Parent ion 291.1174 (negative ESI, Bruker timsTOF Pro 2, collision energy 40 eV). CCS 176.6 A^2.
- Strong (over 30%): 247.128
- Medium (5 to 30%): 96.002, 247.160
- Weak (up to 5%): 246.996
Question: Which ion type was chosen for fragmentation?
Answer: [M-H]-
Question: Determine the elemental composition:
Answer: C15H20N2O2S
Question: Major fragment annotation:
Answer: 247.128 C14H19N2S-
Question: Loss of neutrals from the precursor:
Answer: CO2 (carbon dioxide) to 247.128
Question: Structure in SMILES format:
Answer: O=C(O)c1csc(CN2CC(C3CC3)CC2C2CC2)n1
Question: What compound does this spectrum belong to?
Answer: rac-2-{[(2R,4S)-2,4-dicyclopropylpyrrolidin-1-yl]methyl}-1,3-thiazole-4-carboxylic acid
